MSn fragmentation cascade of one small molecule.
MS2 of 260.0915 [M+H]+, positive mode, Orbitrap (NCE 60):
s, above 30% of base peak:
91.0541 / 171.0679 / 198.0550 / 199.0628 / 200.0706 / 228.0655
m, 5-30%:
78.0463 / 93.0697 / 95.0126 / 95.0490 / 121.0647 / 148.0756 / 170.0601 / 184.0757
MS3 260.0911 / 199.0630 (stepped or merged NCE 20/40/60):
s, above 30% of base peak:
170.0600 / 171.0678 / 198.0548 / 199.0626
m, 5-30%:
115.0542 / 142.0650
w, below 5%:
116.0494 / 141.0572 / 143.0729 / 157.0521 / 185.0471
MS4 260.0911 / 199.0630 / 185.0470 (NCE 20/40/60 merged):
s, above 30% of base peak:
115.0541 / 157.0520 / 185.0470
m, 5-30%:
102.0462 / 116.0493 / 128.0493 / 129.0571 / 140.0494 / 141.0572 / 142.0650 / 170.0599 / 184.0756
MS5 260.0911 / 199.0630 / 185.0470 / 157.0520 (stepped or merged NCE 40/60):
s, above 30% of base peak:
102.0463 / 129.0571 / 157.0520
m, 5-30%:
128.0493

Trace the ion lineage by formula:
C14H14NO4+, minus C2H5O2 gives C12H9NO2+, minus CH2 gives C11H7NO2+, minus CO gives C10H7NO+
1. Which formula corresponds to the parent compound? C14H13NO4
2. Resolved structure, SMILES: COc1ccc(C)cc1-n1cc(C(=O)O)ccc1=O
3. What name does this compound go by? 1-(2-methoxy-5-methylphenyl)-6-oxo-1,6-dihydropyridine-3-carboxylic acid
